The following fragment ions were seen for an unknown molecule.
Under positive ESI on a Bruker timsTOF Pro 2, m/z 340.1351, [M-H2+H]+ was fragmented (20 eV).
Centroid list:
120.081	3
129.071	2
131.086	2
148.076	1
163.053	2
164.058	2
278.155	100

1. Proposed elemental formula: C20H23NO2S
2. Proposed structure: Cc1c(CS(C)=O)cccc1NC(=O)C1CCCc2ccccc21
3. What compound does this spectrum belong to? N-[3-(methanesulfinylmethyl)-2-methylphenyl]-1,2,3,4-tetrahydronaphthalene-1-carboxamide
